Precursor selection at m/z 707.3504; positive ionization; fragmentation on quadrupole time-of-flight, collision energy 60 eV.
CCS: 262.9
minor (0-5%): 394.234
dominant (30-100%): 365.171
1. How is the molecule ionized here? [2M+Na]+
2. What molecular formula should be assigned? C17H22N6O2
3. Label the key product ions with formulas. 365.171 C17H22N6NaO2+
